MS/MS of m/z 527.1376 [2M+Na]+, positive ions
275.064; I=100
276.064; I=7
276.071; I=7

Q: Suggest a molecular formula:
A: C11H12N2O5
Q: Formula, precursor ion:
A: C22H24N4NaO10+
Q: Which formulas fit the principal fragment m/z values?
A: 275.064 C11H12N2NaO5+
Q: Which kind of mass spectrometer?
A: Bruker timsTOF Pro 2
Q: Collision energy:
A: 20 eV
Q: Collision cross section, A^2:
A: 224.3
